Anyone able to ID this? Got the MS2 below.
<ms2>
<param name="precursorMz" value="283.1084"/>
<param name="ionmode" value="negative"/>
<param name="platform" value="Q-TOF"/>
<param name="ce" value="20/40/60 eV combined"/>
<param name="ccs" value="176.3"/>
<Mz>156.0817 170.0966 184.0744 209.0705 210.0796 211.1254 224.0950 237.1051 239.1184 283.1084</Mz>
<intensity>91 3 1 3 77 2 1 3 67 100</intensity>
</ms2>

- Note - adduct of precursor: [M-H]-
- Predicted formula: C16H16N2O3
- SMILES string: C(=O)(NC1(C(=O)O)CC1)c1cc2ccc(C)cc2nc1C
